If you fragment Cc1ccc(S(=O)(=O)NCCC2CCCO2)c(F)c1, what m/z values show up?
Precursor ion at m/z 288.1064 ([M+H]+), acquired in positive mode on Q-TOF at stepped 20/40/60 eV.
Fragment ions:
BIG PEAKS (over 30%) at m/z 173.0074 [C7H6FO2S+] 109.0451 [C7H6F+] 202.0339 [C8H9FNO2S+] 81.0700 [C6H9+] 83.0292 125.0401.
MID-SIZE PEAKS (5 to 30%) at m/z 79.0543 [C6H7+] 242.0649 [C11H13FNO2S+] 77.0386 [C6H5+] 137.0513 [C4H11NO2S+] 190.0340 [C7H9FNO2S+] 97.0449 [C6H6F+].
CCS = 159.1
